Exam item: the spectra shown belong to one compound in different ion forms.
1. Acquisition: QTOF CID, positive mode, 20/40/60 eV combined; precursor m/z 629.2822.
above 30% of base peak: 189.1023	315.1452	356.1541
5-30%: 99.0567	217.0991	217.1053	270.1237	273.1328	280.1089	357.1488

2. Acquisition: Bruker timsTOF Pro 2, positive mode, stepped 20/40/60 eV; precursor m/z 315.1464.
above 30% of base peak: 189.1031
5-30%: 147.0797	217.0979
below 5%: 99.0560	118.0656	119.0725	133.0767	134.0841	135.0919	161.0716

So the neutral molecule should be 314.1375 from 629.2822 as [2M+H]+; 314.1391 from 315.1464 as [M+H]+.
- Composition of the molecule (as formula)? C16H18N4O3
- Give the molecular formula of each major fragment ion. from the [2M+H]+ precursor, 315.1452 C16H19N4O3+, 280.1089 C16H14N3O2+, 270.1237 C15H16N3O2+, 189.1023 C11H13N2O+, 99.0567 C4H7N2O+
- Structure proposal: Cc1cc(NC(=O)C(C)Nc2ccc3c(c2)NC(=O)CC3)no1
